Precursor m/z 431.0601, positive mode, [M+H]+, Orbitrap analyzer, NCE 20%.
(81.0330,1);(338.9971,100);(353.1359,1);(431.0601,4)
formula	C20H19BrN2O4
fragments	338.9971 C13H12BrN2O4+
groups	imide; methoxy; benzene ring; aryl bromide
smiles	c1c(OC)c(Br)cc(C=NN2C(=O)C3C(C2=O)C2C=CC3C23CC3)c1OC
